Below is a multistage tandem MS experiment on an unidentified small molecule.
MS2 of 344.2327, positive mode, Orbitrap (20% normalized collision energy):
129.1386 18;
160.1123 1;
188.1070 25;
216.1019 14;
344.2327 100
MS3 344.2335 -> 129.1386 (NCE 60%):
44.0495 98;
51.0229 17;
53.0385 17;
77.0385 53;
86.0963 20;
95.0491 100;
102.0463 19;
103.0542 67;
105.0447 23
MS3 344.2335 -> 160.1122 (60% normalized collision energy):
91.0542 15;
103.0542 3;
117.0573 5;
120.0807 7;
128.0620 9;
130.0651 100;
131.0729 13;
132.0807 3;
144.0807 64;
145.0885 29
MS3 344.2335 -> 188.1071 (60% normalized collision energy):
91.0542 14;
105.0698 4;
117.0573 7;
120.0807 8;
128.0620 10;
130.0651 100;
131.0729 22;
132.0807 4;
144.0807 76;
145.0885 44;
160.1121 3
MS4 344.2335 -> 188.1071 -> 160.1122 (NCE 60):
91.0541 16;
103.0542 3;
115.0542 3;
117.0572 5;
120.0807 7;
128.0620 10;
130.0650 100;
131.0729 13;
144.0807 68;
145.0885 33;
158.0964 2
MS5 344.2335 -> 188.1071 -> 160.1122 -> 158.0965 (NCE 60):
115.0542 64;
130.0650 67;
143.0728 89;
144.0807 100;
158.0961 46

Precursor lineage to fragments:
C20H30N3O2+ -(C13H13NO2)-> C7H17N2+
C20H30N3O2+ -(C9H16N2O2)-> C11H14N+
C20H30N3O2+ -(C8H16N2O)-> C12H14NO+ -(CO)-> C11H14N+ -(H2)-> C11H12N+
Adduct	[M+H]+
Formula	C20H29N3O2
Smiles	CCCN1CCN(C(=O)CN2C(=O)C(C)(C)c3cc(C)ccc32)CC1
Name	3,3,5-TRIMETHYL-1-[2-OXO-2-(4-PROPYLPIPERAZIN-1-YL)ETHYL]-2,3-DIHYDRO-1H-INDOL-2-ONE
